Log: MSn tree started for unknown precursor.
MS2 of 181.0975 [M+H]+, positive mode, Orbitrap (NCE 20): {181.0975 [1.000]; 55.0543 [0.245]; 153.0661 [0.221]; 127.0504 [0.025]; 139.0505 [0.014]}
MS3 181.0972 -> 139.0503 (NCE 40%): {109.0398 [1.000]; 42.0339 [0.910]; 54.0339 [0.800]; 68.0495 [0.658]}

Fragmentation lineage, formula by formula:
C9H13N2O2+ -(C3H6)-> C6H7N2O2+
Formula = C9H12N2O2
Smiles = Cn1ncc(C2CCC2)c1C(=O)O
